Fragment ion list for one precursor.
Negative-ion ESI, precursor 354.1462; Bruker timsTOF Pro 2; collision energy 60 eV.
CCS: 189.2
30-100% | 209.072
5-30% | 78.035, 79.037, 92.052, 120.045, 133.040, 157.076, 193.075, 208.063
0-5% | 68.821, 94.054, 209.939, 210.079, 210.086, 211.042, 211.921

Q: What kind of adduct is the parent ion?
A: [M-H]-
Q: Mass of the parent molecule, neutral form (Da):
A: 355.1532
Q: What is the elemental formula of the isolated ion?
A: C19H20N3O4-
Q: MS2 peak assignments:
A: 209.072 C13H9N2O-; 157.076 C10H9N2-; 133.040 C7H5N2O-; 92.052 C6H6N-; 78.035 C5H4N-
Q: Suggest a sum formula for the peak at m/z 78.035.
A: C5H4N-
Q: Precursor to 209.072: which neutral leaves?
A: C6H11NO3
Q: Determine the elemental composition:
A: C19H21N3O4
Q: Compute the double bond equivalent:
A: 11
Q: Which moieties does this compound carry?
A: carboxylic acid; amide; tertiary amine; benzene ring; pyridine; morpholine
Q: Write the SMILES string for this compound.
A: O=C(NC(CN1CCOCC1)c1ccccc1)c1ccc(C(=O)O)nc1
